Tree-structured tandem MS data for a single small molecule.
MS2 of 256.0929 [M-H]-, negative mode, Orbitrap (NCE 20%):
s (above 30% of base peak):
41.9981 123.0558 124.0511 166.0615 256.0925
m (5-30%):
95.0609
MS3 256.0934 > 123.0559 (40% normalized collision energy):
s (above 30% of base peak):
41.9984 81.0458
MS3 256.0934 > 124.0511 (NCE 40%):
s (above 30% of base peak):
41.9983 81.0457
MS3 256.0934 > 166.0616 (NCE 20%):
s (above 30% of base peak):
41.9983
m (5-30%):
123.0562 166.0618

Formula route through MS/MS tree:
C10H14N3O5- -(C4H7NO4)-> C6H7N2O-
C10H14N3O5- -(C5H8O4)-> C5H6N3O-
C10H14N3O5- -(C3H6O3)-> C7H8N3O2-
What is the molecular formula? C10H15N3O5. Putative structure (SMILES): Cc1cn(C2OC(CO)C(O)C2O)c(=O)nc1N. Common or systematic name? 5-Methylcytidine.
